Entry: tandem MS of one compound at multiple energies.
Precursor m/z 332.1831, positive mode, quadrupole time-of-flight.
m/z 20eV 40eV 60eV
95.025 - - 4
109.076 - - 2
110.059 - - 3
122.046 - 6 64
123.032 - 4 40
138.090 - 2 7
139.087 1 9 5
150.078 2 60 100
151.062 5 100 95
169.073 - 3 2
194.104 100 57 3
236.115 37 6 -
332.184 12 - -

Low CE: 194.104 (C8H12N5O+) most intense. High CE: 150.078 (C6H8N5+) most intense.
Adduct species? [M+H]+
Exercise: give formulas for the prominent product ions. 236.115 C10H14N5O2+; 194.104 C8H12N5O+; 151.062 C6H7N4O+; 150.078 C6H8N5+; 123.032 C4H3N4O+; 122.046 C4H4N5+
Molecular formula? C15H21N7O2
Predicted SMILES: Cc1n[nH]c(C)c1C1COCCN1C(=O)c1nc2n(n1)CCCN2
